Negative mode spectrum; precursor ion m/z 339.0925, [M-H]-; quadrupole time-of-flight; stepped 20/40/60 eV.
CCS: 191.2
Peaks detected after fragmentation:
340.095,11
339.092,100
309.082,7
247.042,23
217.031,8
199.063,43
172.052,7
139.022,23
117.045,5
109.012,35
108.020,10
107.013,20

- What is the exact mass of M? 340.0994
- For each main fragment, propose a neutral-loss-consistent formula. 247.042 C11H9N3O2S-; 199.063 C10H7N4O-; 109.012 C6H5S-
- From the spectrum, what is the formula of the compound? C17H16N4O2S
- Present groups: amide; pyridine; thiophene; pyrazole
- SMILES: O=C(Nc1cnn(Cc2ccncc2)c1)c1cc2c(s1)CCOC2
